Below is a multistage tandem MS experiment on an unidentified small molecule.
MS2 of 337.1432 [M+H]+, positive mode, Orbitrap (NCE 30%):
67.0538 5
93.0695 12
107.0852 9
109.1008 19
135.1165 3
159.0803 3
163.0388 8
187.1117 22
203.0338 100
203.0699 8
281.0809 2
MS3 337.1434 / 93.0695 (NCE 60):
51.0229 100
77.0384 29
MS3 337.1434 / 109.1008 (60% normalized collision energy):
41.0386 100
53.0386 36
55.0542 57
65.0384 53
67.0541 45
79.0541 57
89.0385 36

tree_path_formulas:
C21H21O4+, minus C14H12O4 gives C7H9+
C21H21O4+, minus C13H8O4 gives C8H13+
Q: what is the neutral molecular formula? C21H20O4. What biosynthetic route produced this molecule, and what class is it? Shikimates and Phenylpropanoids > Coumarins > Furocoumarins. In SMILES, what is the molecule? C=C(C)C=CCC(C)=CCOc1c2ccoc2cc2oc(=O)ccc12. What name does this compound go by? Anhydronotoptol.
